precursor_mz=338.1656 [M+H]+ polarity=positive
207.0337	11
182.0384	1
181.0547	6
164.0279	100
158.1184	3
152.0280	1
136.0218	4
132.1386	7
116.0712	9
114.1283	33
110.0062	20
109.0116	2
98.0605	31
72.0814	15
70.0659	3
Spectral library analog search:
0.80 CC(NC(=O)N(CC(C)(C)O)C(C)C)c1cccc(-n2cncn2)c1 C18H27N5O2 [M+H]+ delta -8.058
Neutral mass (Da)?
337.1572
Possible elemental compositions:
C9H22F3N5O5 (+3.0 ppm), C15H23N5O2S (+3.2 ppm), C10H24ClN9S (+5.7 ppm), C12H19N9O3 (-8.2 ppm), C12H24F5N3S (-8.3 ppm); 37 CHNOPSFCl formulas within 10 ppm
Which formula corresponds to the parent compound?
C15H23N5O2S
What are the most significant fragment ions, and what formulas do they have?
207.0337 C8H7N4OS+, 164.0279 C7H6N3S+, 114.1283 C7H16N+, 98.0605 C5H8NO+, 72.0814 C4H10N+
Ring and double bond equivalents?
7
SMILES:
CC(C)N(CC(C)(C)O)C(=O)NCc1nc(-c2cccs2)n[nH]1
MS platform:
Bruker timsTOF Pro 2
Collision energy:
40 eV
CCS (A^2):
183.6
